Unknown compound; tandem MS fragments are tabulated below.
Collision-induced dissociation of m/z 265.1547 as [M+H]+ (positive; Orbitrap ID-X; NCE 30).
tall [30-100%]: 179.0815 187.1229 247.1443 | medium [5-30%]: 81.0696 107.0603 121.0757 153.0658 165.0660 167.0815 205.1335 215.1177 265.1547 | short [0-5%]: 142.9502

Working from [M+H]+: M = 265.1547 - 1.0073 = 264.1474 Da.
Got 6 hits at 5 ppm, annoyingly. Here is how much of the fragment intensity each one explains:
C14H20N2O3 +0.1 ppm, 94%
C7H20N8OS -2.5 ppm, 18%
C9H21ClN6O +3.4 ppm, 10%
C8H21N6O2P +4.0 ppm, 56%
Most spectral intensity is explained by C14H20N2O3; it sits at +0.1 ppm with RDBE 6.
Annotated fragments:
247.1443 C14H19N2O2+, loss of water (H2O)
215.1177 C13H15N2O+, loss of CH6O2
187.1229 C12H15N2+, loss of C2H6O3
179.0815 C9H11N2O2+, loss of C5H10O
167.0815 C8H11N2O2+, loss of C6H10O
165.0660 C8H9N2O2+, loss of C6H12O
153.0658 C7H9N2O2+, loss of C7H12O
Rough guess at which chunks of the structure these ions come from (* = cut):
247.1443 *C1CCCC1CN(C)c1cccc(C(=O)OC)n1
215.1177 *C(=O)c1cccc(N(C)CC2CCCC2*)n1
187.1229 *c1cccc(N(C)CC2CCCC2*)n1
179.0815 *CN(C)c1cccc(C(=O)OC)n1
Note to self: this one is OC1CCCC1CN(C)c1cccc(C(=O)OC)n1, C14H20N2O3.
